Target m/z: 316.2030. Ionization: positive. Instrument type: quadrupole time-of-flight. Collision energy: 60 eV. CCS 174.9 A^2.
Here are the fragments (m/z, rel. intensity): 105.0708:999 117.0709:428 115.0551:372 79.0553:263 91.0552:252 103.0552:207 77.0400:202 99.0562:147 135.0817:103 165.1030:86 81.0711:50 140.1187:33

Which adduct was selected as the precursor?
[M+H]+
Neutral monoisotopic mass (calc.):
315.1947
Formula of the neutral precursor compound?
C18H25N3O2
Unsaturation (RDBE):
8
What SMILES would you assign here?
Cc1nnc(CC2CCC(NC(C)c3cccc(CO)c3)C2)o1
Identify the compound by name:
[3-(1-{[(1S,3R)-3-[(5-methyl-1,3,4-oxadiazol-2-yl)methyl]cyclopentyl]amino}ethyl)phenyl]methanol
